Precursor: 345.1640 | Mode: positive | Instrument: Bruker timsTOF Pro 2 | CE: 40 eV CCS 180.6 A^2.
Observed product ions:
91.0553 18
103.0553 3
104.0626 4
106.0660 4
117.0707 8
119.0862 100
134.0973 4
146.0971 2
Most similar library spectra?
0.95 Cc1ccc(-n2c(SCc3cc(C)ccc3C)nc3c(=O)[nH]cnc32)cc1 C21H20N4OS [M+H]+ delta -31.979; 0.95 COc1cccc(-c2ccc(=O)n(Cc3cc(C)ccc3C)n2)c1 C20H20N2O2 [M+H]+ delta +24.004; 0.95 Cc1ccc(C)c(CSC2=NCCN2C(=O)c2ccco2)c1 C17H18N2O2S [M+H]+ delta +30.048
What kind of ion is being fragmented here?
[M+H]+
Anyone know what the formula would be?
C19H24N2O2S
Major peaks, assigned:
119.0862 C9H11+; 117.0707 C9H9+; 91.0553 C7H7+
Which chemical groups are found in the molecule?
sulfonamide; benzene ring; pyridine
SMILES:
CCc1ccc(CS(=O)(=O)NCC2(c3ccccn3)CCC2)cc1
